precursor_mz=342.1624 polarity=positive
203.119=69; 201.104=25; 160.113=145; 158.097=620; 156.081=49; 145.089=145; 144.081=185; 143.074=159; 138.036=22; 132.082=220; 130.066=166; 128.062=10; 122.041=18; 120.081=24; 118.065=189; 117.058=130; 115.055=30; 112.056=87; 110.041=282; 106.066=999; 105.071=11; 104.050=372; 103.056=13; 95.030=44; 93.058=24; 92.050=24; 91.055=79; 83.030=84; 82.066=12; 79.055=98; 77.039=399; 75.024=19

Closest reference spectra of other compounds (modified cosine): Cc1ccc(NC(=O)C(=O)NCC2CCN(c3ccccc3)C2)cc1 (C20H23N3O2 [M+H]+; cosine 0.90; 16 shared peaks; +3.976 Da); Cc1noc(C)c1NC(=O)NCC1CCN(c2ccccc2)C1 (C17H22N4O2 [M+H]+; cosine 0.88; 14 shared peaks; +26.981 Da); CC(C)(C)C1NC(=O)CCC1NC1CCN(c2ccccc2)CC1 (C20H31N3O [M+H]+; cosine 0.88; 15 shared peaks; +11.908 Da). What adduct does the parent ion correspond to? [M+H]+. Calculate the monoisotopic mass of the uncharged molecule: 341.1540. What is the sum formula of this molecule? C19H20FN3O2. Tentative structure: O=C(NCC1CCN(c2ccccc2)C1)C(=O)Nc1ccc(F)cc1. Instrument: Bruker timsTOF Pro 2. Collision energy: 60 eV. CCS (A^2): 186.4.
